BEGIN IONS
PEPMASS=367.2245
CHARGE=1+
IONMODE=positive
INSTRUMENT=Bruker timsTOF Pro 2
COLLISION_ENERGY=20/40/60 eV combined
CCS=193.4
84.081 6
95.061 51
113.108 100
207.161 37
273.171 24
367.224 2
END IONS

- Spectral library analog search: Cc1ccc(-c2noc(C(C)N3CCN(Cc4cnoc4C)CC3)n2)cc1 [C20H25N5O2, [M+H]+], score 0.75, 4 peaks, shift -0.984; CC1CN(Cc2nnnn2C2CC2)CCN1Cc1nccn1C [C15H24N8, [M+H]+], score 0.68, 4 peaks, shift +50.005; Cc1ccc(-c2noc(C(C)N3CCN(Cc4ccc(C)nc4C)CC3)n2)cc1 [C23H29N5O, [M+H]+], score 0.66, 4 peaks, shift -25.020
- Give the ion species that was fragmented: [M+H]+
- Possible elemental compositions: C20H26N6O (+1.1 ppm), C17H27FN6O2 (-2.0 ppm), C24H30O3 (-6.2 ppm), C21H31FO4 (-9.3 ppm); 38 CHNOPSFCl formulas within 10 ppm
- Identify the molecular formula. C20H26N6O
- Assign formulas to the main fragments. 273.171 C15H21N4O+; 207.161 C11H19N4+; 113.108 C6H13N2+; 95.061 C5H7N2+; 84.081 C5H10N+
- How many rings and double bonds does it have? 11
- Which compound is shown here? 1-[(3-methyl-1H-pyrazol-4-yl)methyl]-4-{1-[3-(4-methylphenyl)-1,2,4-oxadiazol-5-yl]ethyl}piperazine
- Top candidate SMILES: Cc1ccc(-c2noc(C(C)N3CCN(Cc4c[nH]nc4C)CC3)n2)cc1
